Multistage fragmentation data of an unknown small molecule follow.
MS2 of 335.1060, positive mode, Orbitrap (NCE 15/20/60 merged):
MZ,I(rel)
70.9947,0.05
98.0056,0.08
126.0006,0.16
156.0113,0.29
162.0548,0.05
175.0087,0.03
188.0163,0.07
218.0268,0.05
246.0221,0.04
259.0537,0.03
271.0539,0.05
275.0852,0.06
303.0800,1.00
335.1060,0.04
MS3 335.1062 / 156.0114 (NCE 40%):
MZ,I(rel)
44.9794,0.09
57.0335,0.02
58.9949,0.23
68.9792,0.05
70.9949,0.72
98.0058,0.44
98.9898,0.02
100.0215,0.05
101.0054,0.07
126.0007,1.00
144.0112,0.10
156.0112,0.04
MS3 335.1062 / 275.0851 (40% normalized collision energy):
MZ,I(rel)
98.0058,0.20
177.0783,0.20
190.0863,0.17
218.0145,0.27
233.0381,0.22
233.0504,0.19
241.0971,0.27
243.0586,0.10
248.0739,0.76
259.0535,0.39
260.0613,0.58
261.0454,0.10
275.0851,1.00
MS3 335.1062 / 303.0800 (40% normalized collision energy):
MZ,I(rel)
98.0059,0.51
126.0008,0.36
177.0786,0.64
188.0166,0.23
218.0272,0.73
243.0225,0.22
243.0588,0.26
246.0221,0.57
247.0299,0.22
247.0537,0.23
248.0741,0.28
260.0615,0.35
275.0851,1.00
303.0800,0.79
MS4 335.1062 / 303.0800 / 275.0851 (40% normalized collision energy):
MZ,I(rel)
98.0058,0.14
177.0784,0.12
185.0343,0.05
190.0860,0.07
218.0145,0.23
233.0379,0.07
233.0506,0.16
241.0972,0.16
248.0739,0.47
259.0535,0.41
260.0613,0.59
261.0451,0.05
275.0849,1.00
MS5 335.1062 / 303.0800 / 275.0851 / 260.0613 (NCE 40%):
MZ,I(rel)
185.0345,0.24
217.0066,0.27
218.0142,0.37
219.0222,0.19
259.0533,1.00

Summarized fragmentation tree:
C16H19N2O4S+, minus C10H13NO2 gives C6H6NO2S+
C16H19N2O4S+, minus C2H4O2 gives C14H15N2O2S+
C16H19N2O4S+, minus CH4O gives C15H15N2O3S+, minus CO gives C14H15N2O2S+, minus CH3 gives C13H12N2O2S+
adduct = [M+H]+
formula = C16H18N2O4S
smiles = c1c(OC)ccc2c1N(C(=O)c1scnc1COC)CC(C)O2
